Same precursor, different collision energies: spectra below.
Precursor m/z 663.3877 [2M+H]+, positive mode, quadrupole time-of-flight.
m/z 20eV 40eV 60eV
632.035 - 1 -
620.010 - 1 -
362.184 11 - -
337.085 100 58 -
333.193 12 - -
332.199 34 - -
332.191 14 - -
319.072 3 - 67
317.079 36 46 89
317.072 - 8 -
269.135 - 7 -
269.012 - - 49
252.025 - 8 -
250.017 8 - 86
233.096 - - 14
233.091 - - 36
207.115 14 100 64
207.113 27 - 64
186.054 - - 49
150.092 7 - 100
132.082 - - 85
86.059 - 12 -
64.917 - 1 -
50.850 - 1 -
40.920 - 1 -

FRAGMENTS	233.091 C12H13N2O3+; 207.113 C11H15N2O2+; 186.054 C11H8NO2+; 150.092 C9H12NO+; 132.082 C9H10N+; 86.059 C4H8NO+
FORMULA	C18H25N3O3
SMILES	c1cccc2c1N(C(=O)CNC(=O)NC1CCCCC1)CC2CO
